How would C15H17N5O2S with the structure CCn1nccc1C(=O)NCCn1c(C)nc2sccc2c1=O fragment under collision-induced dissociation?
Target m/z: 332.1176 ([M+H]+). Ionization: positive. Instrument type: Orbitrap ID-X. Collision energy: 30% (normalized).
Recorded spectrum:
strong (>30%): 166.0972
medium (5-30%): 123.0550 138.0659 167.0271 193.0428
weak (<5%): 192.0588
